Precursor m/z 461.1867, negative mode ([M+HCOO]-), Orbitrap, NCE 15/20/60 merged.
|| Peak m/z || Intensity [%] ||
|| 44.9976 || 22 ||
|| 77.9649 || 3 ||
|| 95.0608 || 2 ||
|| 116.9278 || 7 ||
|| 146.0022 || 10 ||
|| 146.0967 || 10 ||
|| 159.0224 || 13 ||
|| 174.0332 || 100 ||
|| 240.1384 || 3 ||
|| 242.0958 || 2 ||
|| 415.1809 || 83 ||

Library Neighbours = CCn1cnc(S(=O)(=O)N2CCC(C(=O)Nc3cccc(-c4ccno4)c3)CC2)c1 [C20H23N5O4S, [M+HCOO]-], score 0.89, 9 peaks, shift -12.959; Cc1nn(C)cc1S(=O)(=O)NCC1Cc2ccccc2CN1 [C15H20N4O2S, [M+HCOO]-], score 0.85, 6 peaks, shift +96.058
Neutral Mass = 416.1882
Candidate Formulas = C21H28N4O3S (+0.7 ppm), C16H29ClN8OS (+2.7 ppm), C20H33ClN2O3S (-3.7 ppm), C11H26F6N8S (-4.9 ppm); 66 CHNOPSFCl formulas within 5 ppm
Formula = C21H28N4O3S
Precursor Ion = C22H29N4O5S-
Fragments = 415.1809 C21H27N4O3S-; 77.9649 NO2S-
Rdbe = 10
Groups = amide, sulfonamide, benzene ring, piperidine, imidazole
Smiles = CCn1cnc(S(=O)(=O)N2CCC(C(=O)Nc3cccc4c3CCCC4)CC2)c1
